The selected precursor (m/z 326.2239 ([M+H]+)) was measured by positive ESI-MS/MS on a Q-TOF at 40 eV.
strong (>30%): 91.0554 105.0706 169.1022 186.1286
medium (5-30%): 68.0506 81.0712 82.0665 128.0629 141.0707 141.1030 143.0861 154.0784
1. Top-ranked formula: C20H27N3O
2. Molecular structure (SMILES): NCC1CCC(NC(=O)N2C3C=C(c4ccccc4)CC2CC3)C1
